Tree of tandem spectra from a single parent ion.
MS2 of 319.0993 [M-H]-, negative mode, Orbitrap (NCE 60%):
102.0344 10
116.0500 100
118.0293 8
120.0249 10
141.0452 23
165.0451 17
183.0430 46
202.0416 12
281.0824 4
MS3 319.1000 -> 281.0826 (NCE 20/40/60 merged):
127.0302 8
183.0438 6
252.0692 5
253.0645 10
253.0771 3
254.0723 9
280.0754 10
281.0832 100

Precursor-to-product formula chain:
C18H12FN4O- -(FH3O)-> C18H9N4-
formula	C18H13FN4O
smiles	c1(NC(=O)c2cccc(C#N)c2C)cn[nH]c1-c1ccccc1F
